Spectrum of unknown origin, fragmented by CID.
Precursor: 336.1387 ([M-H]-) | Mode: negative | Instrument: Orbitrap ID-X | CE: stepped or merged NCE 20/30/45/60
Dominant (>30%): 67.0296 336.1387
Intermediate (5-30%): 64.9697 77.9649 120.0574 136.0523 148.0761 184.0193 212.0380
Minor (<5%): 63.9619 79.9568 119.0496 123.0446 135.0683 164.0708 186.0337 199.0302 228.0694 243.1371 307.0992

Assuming [M-H]-, what neutral mass results? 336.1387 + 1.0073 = 337.1460 Da.
23 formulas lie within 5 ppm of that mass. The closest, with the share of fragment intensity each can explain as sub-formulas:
C16H23N3O3S -0.1 ppm, 100%
C10H24N7O2PS +3.0 ppm, 78%
C13H24FN3O4S -3.5 ppm, 98%
Top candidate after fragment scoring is C16H23N3O3S at -0.1 ppm with RDBE 7.
Assigned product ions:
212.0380 C9H10NO3S-, loss of C7H12N2
77.9649 NO2S-, loss of C16H22N2O
67.0296 C3H3N2-, loss of C13H19NO3S
64.9697 HO2S-, loss of C16H21N3O
Explained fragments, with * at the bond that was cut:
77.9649 *NS(*)(=O)=O
67.0296 *n1ccnc1
With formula C16H23N3O3S, the structure that explains the spectrum is CCOc1ccc(S(=O)(=O)NCCCn2ccnc2)c(C)c1C.
